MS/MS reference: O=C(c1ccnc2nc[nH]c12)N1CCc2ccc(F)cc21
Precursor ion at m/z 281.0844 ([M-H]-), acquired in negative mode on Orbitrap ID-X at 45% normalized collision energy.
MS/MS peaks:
strong (>30%): 118.0407
medium (5-30%): 281.0845 41.9980
weak (<5%): 263.0738 238.0785 117.0329
